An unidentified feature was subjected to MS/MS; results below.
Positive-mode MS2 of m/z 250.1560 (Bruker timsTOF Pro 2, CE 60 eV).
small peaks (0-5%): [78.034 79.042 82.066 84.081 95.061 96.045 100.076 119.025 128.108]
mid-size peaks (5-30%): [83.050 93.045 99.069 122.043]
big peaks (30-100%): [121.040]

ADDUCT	[M+H]+
NEUTRAL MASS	249.1477
PRECURSOR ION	C13H20N3O2+
FRAGMENTS	121.040 C6H5N2O+, 93.045 C5H5N2+, 83.050 C5H7O+
FORMULA	C13H19N3O2
RDBE	6
GROUPS	urea, pyridine
SMILES	CCN(CC1CCCO1)C(=O)Nc1ccncc1
NAME	3-ethyl-3-[(oxolan-2-yl)methyl]-1-(pyridin-4-yl)urea
